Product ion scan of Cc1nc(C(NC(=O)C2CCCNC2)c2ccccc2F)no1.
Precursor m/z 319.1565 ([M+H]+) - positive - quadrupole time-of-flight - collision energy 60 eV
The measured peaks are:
 m/z (Th)      Int. Annotation
=============================
   82.065        42    C5H8N+
   84.081       959   C5H10N+
   95.029        88    C6H4F+
   97.045        29    C6H6F+
  102.034        22    C7H4N+
  112.076        32  C6H10NO+
  120.037       783
  122.041       212   C7H5FN+
  124.056       112   C7H7FN+
  148.044        22  C8H5FN2+
  149.051       528  C8H6FN2+
  150.035       999  C8H5FNO+
  191.062        35 C10H8FN2O+
Collision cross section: 179.0
